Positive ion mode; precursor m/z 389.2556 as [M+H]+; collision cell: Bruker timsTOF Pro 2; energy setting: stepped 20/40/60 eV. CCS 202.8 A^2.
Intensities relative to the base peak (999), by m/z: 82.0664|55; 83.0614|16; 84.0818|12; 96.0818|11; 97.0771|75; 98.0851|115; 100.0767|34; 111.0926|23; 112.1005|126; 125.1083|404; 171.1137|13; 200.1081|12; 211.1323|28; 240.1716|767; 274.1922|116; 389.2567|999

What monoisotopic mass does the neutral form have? 388.2474
Assigned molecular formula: C21H32N4O3
Major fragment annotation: 274.1922 C16H24N3O+; 240.1716 C12H22N3O2+; 125.1083 C7H13N2+; 112.1005 C6H12N2+; 98.0851 C5H10N2+
Fingerprint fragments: 100.0767 = methylene-morpholinium
Propose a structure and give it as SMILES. C1CN(C(=O)CN2CCN(C(C)C(=O)Nc3cc(C)ccc3C)CC2)CCO1
